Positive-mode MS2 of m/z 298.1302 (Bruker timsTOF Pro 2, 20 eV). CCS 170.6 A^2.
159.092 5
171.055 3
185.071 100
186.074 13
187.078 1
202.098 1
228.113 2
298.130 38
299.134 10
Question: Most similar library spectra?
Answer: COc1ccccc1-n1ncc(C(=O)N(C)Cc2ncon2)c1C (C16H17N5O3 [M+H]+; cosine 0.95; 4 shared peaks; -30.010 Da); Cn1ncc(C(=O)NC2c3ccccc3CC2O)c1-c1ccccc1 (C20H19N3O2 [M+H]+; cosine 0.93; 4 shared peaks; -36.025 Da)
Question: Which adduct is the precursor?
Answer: [M+H]+
Question: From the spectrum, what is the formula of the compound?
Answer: C15H15N5O2
Question: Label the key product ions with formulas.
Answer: 185.071 C11H9N2O+; 171.055 C10H7N2O+; 159.092 C10H11N2+
Question: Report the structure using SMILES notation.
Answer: c1c(C(=O)NC(C)c2ncon2)c(-c2ccccc2)nn1C
